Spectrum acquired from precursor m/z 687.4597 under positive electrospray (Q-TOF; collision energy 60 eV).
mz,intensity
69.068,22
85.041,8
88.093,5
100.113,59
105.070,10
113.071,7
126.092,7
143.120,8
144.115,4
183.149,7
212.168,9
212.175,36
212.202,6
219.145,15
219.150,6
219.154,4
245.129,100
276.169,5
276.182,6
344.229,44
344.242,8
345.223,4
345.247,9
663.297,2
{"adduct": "[2M+H]+", "formula": "C20H29N3O2", "smiles": "CN(CC1CCC1)C(=O)NC1CCN(C(=O)CCc2ccccc2)C1", "name": "3-(cyclobutylmethyl)-3-methyl-1-[1-(3-phenylpropanoyl)pyrrolidin-3-yl]urea"}
